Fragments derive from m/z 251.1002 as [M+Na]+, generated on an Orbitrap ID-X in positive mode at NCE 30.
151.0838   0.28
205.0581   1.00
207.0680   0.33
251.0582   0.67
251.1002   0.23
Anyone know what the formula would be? C10H16N2O4. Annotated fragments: 205.0581 C8H10N2NaO3+; 151.0838 C6H12N2NaO+. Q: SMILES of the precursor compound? CC(=O)N1CCN(C(=O)CCC(=O)O)CC1.
